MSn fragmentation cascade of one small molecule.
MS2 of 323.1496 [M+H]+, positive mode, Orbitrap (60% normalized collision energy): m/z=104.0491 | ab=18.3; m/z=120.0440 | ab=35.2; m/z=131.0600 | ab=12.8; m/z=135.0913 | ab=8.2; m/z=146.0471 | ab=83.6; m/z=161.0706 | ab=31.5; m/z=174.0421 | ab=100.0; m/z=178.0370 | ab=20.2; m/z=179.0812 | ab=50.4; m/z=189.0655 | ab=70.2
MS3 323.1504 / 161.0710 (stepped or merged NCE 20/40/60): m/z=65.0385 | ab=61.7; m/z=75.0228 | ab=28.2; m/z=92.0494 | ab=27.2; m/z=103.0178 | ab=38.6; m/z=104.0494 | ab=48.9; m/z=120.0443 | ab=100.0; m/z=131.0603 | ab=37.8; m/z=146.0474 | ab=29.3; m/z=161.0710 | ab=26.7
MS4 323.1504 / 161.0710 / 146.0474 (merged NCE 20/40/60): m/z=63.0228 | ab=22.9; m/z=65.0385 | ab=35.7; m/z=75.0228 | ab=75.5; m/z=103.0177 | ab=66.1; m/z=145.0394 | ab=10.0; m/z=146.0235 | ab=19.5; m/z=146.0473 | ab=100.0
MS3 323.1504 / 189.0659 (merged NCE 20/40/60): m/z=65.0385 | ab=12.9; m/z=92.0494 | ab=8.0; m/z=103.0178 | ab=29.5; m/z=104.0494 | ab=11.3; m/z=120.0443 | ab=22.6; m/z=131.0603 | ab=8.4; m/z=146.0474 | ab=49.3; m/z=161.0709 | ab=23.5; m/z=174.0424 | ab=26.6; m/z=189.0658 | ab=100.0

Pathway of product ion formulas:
C18H19N4O2+, minus C9H10N2O gives C9H9N2O+, minus CH3 gives C8H6N2O+
C18H19N4O2+, minus C8H10N2 gives C10H9N2O2+
Proposed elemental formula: C18H18N4O2
Which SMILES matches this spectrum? COc1c2ccc(C(=O)N3CCCc4cnccc43)cc2nn1C
